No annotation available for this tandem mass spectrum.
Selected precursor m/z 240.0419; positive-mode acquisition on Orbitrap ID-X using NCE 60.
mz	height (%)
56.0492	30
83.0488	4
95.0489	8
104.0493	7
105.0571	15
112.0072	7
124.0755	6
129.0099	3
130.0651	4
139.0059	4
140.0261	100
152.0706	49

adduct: [M+H]+
precursor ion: C11H11ClNO3+
formula: C11H10ClNO3
smiles: O=C(O)C1CC(=O)N(c2ccc(Cl)cc2)C1
